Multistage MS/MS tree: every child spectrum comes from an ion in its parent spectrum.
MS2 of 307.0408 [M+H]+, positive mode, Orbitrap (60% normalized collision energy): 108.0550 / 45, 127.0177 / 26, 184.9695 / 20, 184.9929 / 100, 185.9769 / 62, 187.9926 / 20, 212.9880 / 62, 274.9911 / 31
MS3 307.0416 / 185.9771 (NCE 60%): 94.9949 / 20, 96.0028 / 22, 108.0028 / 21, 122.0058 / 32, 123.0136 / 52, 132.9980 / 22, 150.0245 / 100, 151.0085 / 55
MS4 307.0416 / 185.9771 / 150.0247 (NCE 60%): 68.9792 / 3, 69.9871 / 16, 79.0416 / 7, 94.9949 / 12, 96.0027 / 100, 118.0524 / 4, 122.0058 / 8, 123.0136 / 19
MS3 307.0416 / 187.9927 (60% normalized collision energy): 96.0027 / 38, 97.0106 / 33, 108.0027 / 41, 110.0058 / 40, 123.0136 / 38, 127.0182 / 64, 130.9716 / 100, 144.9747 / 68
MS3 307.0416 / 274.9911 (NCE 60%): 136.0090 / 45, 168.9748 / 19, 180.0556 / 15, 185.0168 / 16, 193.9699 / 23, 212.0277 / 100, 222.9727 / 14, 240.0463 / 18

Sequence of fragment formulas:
C13H12ClN4OS+, minus C6H7N3 gives C7H5ClNOS+
C13H12ClN4OS+, minus CH6N gives C12H6ClN3OS+
FORMULA: C13H11ClN4OS
SMILES: c1(CNc2nc3c(OC)ccc(Cl)c3s2)ncccn1
